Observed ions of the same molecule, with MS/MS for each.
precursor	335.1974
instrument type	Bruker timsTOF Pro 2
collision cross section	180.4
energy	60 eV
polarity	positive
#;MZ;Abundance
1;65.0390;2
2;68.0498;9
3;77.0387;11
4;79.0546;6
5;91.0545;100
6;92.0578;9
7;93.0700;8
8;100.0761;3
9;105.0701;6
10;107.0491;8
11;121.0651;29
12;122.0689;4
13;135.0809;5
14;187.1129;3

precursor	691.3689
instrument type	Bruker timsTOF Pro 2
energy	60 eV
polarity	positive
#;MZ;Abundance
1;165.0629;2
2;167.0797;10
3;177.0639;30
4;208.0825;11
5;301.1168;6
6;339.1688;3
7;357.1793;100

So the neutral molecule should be 334.1901 from 335.1974 as [M+H]+; 334.1898 from 691.3689 as [2M+Na]+.
So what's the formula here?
C18H26N2O4
What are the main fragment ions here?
from the [2M+Na]+ precursor, 357.1793 C18H26N2NaO4+; 301.1168 C14H18N2NaO4+; 177.0639 C7H10N2NaO2+; 167.0797 C6H12N2NaO2+
Q: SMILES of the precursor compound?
c1(C(C)(C)C)ccccc1OCC(=O)N1CC(OC)CC1C(N)=O
